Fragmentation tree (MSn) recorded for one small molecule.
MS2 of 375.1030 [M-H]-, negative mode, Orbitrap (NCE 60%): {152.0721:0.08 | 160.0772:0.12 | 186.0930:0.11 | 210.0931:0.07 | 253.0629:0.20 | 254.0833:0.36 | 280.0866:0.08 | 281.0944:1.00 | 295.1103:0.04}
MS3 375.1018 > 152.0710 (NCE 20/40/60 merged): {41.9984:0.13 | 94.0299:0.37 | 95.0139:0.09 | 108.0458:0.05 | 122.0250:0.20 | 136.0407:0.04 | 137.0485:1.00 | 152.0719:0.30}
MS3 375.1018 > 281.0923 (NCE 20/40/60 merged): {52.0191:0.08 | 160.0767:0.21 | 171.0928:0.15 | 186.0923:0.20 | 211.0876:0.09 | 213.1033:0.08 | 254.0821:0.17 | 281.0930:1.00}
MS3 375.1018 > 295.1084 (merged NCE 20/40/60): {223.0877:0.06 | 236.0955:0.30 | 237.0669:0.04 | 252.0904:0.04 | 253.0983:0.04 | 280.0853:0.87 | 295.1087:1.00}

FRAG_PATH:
C18H19N2O5S- -(C10H9NO3S)-> C8H10NO2-
1. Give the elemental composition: C18H20N2O5S
2. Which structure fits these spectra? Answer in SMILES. C1CC(=O)Nc2ccc(S(=O)(=O)Nc3cc(OC)cc(OC)c3)cc2C1
